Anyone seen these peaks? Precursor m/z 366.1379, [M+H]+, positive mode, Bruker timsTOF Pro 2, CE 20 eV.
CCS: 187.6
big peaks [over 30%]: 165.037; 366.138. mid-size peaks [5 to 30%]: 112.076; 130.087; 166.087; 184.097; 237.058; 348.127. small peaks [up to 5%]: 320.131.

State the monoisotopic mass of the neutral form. 365.1297
What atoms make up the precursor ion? C18H24NO5S+
Peak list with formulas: 184.097 C9H14NO3+, 165.037 C9H9OS+, 112.076 C6H10NO+
What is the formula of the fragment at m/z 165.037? C9H9OS+
Q: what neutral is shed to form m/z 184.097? C9H10O2S
Which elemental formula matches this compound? C18H23NO5S
Degree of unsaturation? 8
Which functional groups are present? carboxylic acid; amide; benzene ring; piperidine
Suggested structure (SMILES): O=C(O)C1CCCN(C(=O)CCS(=O)(=O)c2ccc3c(c2)CCC3)C1
Proper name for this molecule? 1-[3-(2,3-dihydro-1H-indene-5-sulfonyl)propanoyl]piperidine-3-carboxylic acid
